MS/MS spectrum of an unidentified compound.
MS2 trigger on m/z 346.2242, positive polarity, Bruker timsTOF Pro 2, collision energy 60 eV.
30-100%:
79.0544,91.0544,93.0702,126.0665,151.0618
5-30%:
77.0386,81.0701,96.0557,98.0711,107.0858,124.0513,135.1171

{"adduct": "[M+H]+", "formula": "C18H27N5O2", "smiles": "CN(Cc1nnc2c(=O)n(C)ccn12)C(=O)CCCC1CCCCC1"}
